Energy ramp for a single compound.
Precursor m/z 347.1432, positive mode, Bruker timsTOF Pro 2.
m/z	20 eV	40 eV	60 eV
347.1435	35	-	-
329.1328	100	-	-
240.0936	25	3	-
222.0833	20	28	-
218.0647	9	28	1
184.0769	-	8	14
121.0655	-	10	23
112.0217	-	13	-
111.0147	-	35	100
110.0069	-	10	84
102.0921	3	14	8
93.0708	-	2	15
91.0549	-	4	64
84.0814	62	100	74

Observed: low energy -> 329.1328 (C18H21N2O2S+) base peak; high energy -> 111.0147 (C5H5NS+) base peak.
The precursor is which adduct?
[M+H]+
Annotated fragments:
329.1328 C18H21N2O2S+, 240.0936 C11H16N2O2S+, 222.0833 C11H14N2OS+, 218.0647 C12H12NOS+, 121.0655 C8H9O+, 111.0147 C5H5NS+, 110.0069 C5H4NS+, 102.0921 C5H12NO+
What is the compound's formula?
C18H22N2O3S
Structure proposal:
Cc1ccc(OCc2nc(CC(=O)N(C)C3(CO)CC3)cs2)cc1
Give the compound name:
N-[1-(hydroxymethyl)cyclopropyl]-N-methyl-2-{2-[(4-methylphenoxy)methyl]-1,3-thiazol-4-yl}acetamide
